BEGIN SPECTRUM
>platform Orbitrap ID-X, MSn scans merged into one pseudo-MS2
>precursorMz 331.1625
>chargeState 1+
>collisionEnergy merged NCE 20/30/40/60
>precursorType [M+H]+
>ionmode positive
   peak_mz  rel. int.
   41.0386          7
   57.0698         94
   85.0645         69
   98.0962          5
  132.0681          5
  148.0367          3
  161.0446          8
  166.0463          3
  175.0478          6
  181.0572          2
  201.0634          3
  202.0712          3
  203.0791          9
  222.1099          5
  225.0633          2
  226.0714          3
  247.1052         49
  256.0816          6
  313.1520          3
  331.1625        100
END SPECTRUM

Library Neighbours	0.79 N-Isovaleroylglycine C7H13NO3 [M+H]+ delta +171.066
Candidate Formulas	C14H18N8O2 (-0.1 ppm), C16H21F3N2O2 (-0.9 ppm), C11H27FN4O2S2 (-2.2 ppm), C17H25F2O2P (-2.4 ppm), C19H23FN2S (-4.2 ppm); 22 CHNOPSFCl formulas within 5 ppm
Formula	C16H21F3N2O2
Precursor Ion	C16H22F3N2O2+
Fragments	256.0816 C12H11F3N2O+, 247.1052 C11H14F3N2O+, 203.0791 C9H10F3N2+, 175.0478 C7H6F3N2+, 161.0446 C7H6F3N+, 85.0645 C5H9O+, 57.0698 C4H9+, 41.0386 C3H5+
Diagnostic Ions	57.0698 = butyl cation
Smiles	CC(C)CC(=O)Nc1cc(C(F)(F)F)ccc1N1CCOCC1
Name	3-methyl-N-[2-morpholin-4-yl-5-(trifluoromethyl)phenyl]butanamide
